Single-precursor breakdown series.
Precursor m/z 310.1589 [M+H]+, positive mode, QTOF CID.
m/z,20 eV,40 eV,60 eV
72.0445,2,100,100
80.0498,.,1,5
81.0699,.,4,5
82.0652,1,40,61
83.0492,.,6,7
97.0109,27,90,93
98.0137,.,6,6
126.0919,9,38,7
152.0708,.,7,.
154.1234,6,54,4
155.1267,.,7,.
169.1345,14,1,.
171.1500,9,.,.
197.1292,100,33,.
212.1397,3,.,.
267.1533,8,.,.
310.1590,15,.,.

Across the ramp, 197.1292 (C10H17N2O2+) is the base peak at the low end and 72.0445 (C3H6NO+) at the high end.
Q: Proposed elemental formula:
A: C15H23N3O2S
Q: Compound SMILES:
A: CN(C)C(=O)CC1CCN(C(=O)NCc2ccsc2)CC1
